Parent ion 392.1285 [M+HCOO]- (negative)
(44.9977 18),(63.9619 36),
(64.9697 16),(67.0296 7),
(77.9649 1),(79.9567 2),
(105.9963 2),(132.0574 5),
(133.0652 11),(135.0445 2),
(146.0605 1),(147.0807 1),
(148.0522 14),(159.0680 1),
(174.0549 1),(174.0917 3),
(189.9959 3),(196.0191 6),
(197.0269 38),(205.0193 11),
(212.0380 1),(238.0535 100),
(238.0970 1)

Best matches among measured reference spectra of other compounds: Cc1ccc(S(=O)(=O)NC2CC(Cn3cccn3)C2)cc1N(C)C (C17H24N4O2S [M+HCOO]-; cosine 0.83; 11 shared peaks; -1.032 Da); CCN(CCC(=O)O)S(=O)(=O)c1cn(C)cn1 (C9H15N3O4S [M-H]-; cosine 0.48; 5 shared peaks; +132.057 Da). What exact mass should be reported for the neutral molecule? 347.1304. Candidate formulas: C17H21N3O3S (-0.2 ppm), C15H15F2N7O (-0.9 ppm), C12H24F2NO6P (-1.8 ppm), C13H25F3NO2PS (+2.1 ppm), C18H14FN7 (+2.4 ppm); 38 CHNOPSFCl formulas within 5 ppm. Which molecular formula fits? C17H21N3O3S. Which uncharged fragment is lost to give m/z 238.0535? C7H10N2O2. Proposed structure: CC1Cc2cc(S(=O)(=O)NC3CC(Cn4cccn4)C3)ccc2O1. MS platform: Orbitrap ID-X. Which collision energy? NCE 60.
